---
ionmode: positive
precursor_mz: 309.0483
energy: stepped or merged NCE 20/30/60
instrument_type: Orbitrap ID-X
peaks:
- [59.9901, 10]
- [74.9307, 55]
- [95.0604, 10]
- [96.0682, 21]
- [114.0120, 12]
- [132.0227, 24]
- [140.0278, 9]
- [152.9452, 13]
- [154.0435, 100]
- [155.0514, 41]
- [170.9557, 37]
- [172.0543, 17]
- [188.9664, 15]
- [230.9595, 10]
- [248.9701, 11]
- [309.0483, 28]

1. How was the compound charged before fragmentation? [M+H]+
2. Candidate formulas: C6H18Cl2N6S2 (-0.4 ppm), C15H11F2O3P (-1.2 ppm), C12H12N4O2S2 (+2.8 ppm), C8H17FO7S2 (+3.4 ppm); 45 CHNOPSFCl formulas within 5 ppm
3. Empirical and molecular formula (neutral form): C12H12N4O2S2
4. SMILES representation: C=CCn1c(CSc2ccccc2[N+](=O)[O-])n[nH]c1=S
